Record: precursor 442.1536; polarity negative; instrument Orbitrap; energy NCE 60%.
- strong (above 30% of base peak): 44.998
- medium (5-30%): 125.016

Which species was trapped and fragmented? [M+HCOO]-. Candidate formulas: C22H24ClN3O2 (-0.8 ppm), C19H27NO6S (-1.3 ppm), C20H29ClNO3P (-4.9 ppm); 53 CHNOPSFCl formulas within 5 ppm. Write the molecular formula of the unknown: C22H24ClN3O2. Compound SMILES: CN1C(=O)C2CCCCN2c2ccc(C(=O)NCCc3ccc(Cl)cc3)cc21. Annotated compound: N-[2-(4-CHLOROPHENYL)ETHYL]-5-METHYL-6-OXO-5H,6H,6AH,7H,8H,9H,10H-PYRIDO[1,2-A]QUINOXALINE-3-CARBOXAMIDE.
